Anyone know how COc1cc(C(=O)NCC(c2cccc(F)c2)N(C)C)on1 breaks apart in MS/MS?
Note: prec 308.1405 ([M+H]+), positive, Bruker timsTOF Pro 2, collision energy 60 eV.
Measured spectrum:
peak_mz	height	annotation
126.0189	100	C5H4NO3+
83.0007	25	C3HNO2+
68.9977	9	C3HO2+
70.0293	8	C3H4NO+
136.0556	7	C8H7FN+
109.0455	6	C7H6F+
101.0389	6	C8H5+
146.0406	5	C9H5FN+
Ion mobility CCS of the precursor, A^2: 172.8
